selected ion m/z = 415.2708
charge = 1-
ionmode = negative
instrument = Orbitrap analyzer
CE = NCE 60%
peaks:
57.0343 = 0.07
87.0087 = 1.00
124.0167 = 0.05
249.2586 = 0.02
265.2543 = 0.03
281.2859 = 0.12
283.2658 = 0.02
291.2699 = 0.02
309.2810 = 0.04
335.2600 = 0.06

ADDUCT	[M-H]-
NEUTRAL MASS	416.2774
PRECURSOR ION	C22H39O7-
FORMULA	C22H40O7
CLASS	Organic acids and derivatives / Carboxylic acids and derivatives
GROUPS	carboxylic acid; alcohol; long alkyl chain
SMILES	C(CCCCCC)CCCCCCCCCC(C(=O)O)C(O)(CC(=O)O)C(=O)O
NAME	Agaric acid
